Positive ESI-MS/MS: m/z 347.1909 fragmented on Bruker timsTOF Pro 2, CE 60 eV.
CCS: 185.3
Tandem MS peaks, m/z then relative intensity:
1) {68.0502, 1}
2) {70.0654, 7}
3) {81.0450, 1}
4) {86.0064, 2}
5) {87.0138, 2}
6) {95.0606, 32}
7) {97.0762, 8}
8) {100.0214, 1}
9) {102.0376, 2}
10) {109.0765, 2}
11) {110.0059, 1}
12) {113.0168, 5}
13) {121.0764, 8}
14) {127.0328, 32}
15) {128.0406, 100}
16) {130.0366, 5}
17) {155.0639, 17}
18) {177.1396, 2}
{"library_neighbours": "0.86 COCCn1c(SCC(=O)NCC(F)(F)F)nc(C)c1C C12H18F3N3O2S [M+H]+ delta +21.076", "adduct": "[M+H]+", "candidate_formulas": "C18H26N4OS (+2.6 ppm), C11H23FN10S (+7.0 ppm), C15H30N4OS2 (-7.2 ppm); 38 CHNOPSFCl formulas within 10 ppm", "formula": "C18H26N4OS", "fragments": "155.0639 C7H11N2S+; 128.0406 C5H8N2S+; 127.0328 C5H7N2S+; 121.0764 C7H9N2+; 113.0168 C4H5N2S+; 97.0762 C5H9N2+; 95.0606 C5H7N2+", "smiles": "C1(c2noc(C(C)Sc3nc(C)c(C)n3C3CCCCC3)n2)CC1"}
